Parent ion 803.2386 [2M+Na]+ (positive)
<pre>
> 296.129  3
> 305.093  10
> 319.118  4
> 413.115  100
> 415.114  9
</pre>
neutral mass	390.1249
formula	C19H22N2O5S
instrument	Bruker timsTOF Pro 2
collision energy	60 eV
ccs	260.2
